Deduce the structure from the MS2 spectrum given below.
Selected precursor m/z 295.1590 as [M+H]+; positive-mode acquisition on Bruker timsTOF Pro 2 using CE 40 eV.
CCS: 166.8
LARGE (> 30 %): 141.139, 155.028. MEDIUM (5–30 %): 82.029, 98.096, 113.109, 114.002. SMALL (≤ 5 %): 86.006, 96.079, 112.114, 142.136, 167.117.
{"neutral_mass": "294.1514", "formula": "C14H22N4OS", "rdbe": "6", "smiles": "O=C(c1c(C)nsc1NC)N1CCC2CCC(C1)N2C"}
